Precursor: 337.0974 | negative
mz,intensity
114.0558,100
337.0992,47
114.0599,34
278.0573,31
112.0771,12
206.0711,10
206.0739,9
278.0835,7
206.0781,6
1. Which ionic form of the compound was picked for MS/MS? [M-H-H2O]-
2. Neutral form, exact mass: 356.1172
3. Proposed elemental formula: C19H17FN2O4
4. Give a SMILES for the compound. CN(C(=O)c1ccc(C(=O)O)cc1)C1CCN(c2ccccc2F)C1=O
5. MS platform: Bruker timsTOF Pro 2
6. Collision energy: stepped 20/40/60 eV
7. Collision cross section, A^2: 178.5
